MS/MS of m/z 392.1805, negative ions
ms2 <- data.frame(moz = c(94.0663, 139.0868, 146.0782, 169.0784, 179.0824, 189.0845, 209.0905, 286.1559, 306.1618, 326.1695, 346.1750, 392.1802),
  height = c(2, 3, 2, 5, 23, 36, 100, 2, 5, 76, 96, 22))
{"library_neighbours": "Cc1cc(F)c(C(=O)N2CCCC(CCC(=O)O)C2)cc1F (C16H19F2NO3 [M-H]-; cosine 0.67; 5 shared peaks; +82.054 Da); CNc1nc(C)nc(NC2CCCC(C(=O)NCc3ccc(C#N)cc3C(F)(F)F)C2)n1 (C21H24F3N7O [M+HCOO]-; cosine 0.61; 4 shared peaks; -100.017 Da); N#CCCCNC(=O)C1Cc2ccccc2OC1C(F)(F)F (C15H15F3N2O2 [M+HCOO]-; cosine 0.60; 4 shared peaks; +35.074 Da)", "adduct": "[M+HCOO]-", "neutral_mass": "347.1821", "formula": "C16H24F3N3O2", "smiles": "O=C1CC2(NC(=O)NC(C3CCCC3)C(F)(F)F)CCCCC2N1", "name": "rac-3-[(3aR,7aS)-2-oxo-octahydro-1H-indol-3a-yl]-1-(1-cyclopentyl-2,2,2-trifluoroethyl)urea", "instrument": "Bruker timsTOF Pro 2", "collision_energy": "20/40/60 eV combined", "ccs": "186.4"}
